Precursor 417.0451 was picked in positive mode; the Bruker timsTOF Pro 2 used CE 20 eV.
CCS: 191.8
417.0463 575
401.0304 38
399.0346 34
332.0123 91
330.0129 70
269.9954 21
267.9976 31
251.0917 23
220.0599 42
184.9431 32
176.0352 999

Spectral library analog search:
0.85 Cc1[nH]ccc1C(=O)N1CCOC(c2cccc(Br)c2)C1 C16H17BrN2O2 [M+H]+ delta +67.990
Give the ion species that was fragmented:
[M+H]+
MONOISOTOPIC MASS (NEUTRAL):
416.0372
Formula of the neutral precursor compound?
C19H17BrN2O4
Which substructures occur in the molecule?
amide, lactam, benzene ring, morpholine, aryl bromide
Enter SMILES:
O1CCN(C(=O)c2ccc3c(c2)NC(=O)CO3)CC1c1ccc(Br)cc1
Compound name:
6-[2-(4-bromophenyl)morpholine-4-carbonyl]-3,4-dihydro-2H-1,4-benzoxazin-3-one
